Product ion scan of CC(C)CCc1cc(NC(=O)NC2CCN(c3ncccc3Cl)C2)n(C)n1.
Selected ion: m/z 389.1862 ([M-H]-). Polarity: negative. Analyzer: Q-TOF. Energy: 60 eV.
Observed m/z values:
m/z (Th)   I(rel)     Ion
--------------------------------
151.111    100
166.135    26         C9H16N3-
164.119    16         C9H14N3-
94.041     15         C4H4N3-
Collision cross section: 211.0
